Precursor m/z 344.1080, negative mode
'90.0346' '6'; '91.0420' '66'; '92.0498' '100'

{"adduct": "[M-H]-", "neutral_mass": "345.1147", "formula": "C17H19N3O3S", "groups": "amide; aniline nitrogen; sulfonamide; benzene ring; pyridine; piperidine", "smiles": "O=C(c1ccccn1)N1CCCC(S(=O)(=O)Nc2ccccc2)C1", "instrument": "Bruker timsTOF Pro 2", "collision_energy": "60 eV", "ccs": "186.1"}
